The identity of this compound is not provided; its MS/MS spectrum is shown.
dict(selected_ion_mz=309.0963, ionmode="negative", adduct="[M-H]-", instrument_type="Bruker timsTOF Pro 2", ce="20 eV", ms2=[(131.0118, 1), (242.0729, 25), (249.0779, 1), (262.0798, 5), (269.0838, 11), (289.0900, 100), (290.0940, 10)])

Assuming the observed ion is [M-H]-, M is 309.0963 + 1.0073 = 310.1036 Da.
Filtering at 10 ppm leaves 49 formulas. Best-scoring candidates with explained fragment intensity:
C14H21F3S2 -0.3 ppm, 72%
C14H13F3N4O -1.8 ppm, 85%
C9H19FN6OS2 -3.2 ppm, 69%
C16H17ClF2N2 -4.1 ppm, 68%
m/z 262.0798: C13H10F2N3O- (C14H13F3N4O); unassigned (C14H21F3S2).
In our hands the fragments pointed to C14H13F3N4O: -1.8 ppm, RDBE 9.
Explaining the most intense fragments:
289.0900 C14H11F2N4O-, loss of hydrogen fluoride (FH)
269.0838 C14H10FN4O-, loss of F2H2
262.0798 C13H10F2N3O-, loss of CH2FN
Record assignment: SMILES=O=C(c1ccc(F)c(F)c1F)N1CCCCC1c1nc[nH]n1; formula=C14H13F3N4O
